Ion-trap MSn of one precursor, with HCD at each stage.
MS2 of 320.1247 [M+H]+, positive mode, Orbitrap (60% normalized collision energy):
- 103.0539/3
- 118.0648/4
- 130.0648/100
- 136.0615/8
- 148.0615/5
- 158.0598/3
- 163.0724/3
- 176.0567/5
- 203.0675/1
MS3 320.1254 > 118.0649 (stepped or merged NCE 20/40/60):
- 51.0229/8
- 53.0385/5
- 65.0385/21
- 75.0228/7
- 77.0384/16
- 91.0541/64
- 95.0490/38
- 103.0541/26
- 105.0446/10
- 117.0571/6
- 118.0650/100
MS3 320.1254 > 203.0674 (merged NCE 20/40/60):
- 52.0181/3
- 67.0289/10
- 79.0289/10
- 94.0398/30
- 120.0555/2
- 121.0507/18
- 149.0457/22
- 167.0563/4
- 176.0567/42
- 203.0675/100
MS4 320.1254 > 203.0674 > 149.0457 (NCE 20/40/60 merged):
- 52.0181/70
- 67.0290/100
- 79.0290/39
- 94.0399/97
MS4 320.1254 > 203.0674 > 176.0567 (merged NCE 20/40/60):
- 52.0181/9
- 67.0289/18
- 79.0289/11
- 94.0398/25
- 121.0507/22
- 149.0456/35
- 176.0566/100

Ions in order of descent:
C16H14N7O+ -(C8H6N6O)-> C8H8N+
C16H14N7O+ -(C8H7N)-> C8H7N6O+ -(C2H2N2)-> C6H5N4O+
C16H14N7O+ -(C8H7N)-> C8H7N6O+ -(CHN)-> C7H6N5O+
Question: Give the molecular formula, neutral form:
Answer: C16H13N7O
Question: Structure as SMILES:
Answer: O=C(Cn1ccc2ccccc21)Nc1cc(-n2cncn2)ncn1
